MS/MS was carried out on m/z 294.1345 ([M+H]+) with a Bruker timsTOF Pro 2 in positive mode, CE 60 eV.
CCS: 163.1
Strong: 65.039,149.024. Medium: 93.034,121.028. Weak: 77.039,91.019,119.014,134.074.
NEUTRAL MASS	293.1263
PRECURSOR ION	C15H20NO5+
FRAGMENTS	149.024 C8H5O3+, 121.028 C7H5O2+, 65.039 C5H5+
DIAGNOSTIC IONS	77.039 = phenyl
FORMULA	C15H19NO5
RDBE	7
GROUPS	carboxylic acid, amide, benzene ring
SMILES	c1ccc(C(=O)N(CCC(=O)O)CC(C)C)c2c1OCO2
